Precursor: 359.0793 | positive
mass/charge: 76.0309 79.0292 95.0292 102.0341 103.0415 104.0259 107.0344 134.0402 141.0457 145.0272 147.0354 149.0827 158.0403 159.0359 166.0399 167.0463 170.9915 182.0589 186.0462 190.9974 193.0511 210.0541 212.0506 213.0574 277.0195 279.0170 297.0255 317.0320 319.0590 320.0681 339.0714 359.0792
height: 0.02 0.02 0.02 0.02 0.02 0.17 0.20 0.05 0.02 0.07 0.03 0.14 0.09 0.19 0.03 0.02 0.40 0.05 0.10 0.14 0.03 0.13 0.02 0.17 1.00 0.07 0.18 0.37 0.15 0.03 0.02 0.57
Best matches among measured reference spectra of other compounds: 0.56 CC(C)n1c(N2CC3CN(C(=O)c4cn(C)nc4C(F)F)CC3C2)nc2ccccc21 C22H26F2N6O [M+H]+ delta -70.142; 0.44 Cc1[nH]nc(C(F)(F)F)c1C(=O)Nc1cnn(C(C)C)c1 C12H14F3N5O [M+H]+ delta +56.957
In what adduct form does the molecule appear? [M+H]+
Formula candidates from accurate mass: C14H13F3N4O2S (+2.5 ppm), C11H12ClFN8O3 (+4.3 ppm), C21H14ClF3 (-4.4 ppm); 138 CHNOPSFCl formulas within 10 ppm
Molecular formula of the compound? C14H13F3N4O2S
Canonical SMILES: O=S(=O)(Nc1nn(C(C)C)cc1C#N)c1ccccc1C(F)(F)F
What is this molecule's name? N-[4-cyano-1-(propan-2-yl)-1H-pyrazol-3-yl]-2-(trifluoromethyl)benzene-1-sulfonamide
MS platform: Bruker timsTOF Pro 2
Collision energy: stepped 20/40/60 eV
CCS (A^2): 173.0
